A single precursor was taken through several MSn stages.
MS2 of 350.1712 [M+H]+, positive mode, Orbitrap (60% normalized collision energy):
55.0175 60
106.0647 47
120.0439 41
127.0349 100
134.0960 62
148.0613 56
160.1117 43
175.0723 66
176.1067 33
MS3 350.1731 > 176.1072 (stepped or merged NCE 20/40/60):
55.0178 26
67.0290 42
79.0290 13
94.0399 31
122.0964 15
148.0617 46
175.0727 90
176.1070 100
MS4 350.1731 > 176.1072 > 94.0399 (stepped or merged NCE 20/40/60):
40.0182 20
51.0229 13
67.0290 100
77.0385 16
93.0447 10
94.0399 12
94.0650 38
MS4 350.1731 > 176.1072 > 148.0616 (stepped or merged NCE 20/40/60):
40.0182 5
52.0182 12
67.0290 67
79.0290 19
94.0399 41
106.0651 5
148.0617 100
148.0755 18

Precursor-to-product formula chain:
C18H20N7O+ -(C7H6N6)-> C11H14NO+
What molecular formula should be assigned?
C18H19N7O
Canonical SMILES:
CCN(C(=O)C1CN(c2cc(-n3cncn3)ncn2)C1)c1ccccc1
